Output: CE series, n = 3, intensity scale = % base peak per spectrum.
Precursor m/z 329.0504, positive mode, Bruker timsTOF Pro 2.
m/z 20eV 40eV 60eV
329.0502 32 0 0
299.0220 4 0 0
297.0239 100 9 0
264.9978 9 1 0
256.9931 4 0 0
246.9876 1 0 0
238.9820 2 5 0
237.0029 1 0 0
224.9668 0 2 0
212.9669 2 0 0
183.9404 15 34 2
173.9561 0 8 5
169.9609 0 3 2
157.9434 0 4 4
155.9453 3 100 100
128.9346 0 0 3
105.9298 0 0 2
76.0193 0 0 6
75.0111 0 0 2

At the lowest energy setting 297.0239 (C12H14BrN2O2+) is the base peak; at the highest, 155.9453 (C5H3BrN+) is.
ADDUCT: [M+H]+
FORMULA: C13H17BrN2O3
SMILES: O(C)CC1CC(OC)CN1C(=O)c1ncccc1Br
